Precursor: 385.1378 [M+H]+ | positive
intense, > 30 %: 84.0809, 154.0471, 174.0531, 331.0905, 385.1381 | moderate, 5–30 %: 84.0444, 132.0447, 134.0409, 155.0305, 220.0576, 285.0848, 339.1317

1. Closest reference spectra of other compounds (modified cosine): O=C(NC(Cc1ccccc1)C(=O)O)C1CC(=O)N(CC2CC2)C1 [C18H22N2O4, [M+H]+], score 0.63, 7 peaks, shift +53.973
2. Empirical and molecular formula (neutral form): C18H19F3N2O4
3. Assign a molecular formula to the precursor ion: C18H20F3N2O4+
4. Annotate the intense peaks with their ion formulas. 331.0905 C14H14F3N2O4+; 174.0531 C8H7F3N+; 84.0809 C5H10N+
5. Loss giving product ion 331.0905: C4H6
6. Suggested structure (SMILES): O=C(NC(C(=O)O)c1ccccc1C(F)(F)F)C1CC(=O)N(CC2CC2)C1
7. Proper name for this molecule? 2-{[1-(cyclopropylmethyl)-5-oxopyrrolidin-3-yl]formamido}-2-[2-(trifluoromethyl)phenyl]acetic acid
8. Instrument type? Bruker timsTOF Pro 2
9. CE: 20/40/60 eV combined
10. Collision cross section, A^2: 187.3
